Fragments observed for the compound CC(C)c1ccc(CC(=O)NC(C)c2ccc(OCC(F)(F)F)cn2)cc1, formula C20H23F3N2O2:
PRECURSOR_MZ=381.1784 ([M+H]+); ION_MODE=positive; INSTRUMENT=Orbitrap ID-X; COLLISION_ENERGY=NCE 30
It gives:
133.101 29 C10H13+
136.076 24 C8H10NO+
178.123 25 C11H16NO+
204.063 999 C9H9F3NO+
221.090 57 C9H12F3N2O+
381.180 22 C20H24F3N2O2+
